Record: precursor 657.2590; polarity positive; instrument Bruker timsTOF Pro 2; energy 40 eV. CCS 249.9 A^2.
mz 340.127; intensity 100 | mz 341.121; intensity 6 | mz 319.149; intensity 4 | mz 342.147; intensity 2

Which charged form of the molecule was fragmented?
[2M+Na]+
Mass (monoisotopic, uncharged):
317.1340
Write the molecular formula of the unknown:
C17H17F2N3O
